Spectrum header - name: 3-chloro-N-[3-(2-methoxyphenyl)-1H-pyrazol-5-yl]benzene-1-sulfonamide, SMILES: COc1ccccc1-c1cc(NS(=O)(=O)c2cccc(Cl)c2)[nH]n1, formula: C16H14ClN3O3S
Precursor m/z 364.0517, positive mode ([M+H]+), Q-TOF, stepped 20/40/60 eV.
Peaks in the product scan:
#m/z	Int.	assignment
105.070	0.10
118.044	0.13
131.049	0.12
133.059	0.08
145.053	0.10
146.060	0.16
156.045	0.24	C10H6NO+
171.056	0.08	C10H7N2O+
173.072	0.18	C10H9N2O+
188.082	0.15	C10H10N3O+
189.090	0.28
364.052	1.00	C16H15ClN3O3S+
Ion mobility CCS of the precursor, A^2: 184.9
